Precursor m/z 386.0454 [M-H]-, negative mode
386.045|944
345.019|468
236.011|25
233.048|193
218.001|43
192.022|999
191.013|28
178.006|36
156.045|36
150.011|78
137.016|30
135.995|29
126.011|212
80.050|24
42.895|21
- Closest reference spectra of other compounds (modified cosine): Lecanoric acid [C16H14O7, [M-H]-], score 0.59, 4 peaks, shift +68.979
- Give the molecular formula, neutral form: C19H15Cl2N3O2
- Annotated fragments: 233.048 C12H10ClN2O-, 178.006 C9H5ClNO-, 150.011 C8H5ClN-, 126.011 C6H5ClN-
- Inferred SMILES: Cc1cc(C(=CNc2ccc(Cl)cc2)C(=O)Nc2ccc(Cl)cc2)on1
- Proper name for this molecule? CCMI
- Instrument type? Orbitrap ID-X
- Energy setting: merged NCE 20/30/60
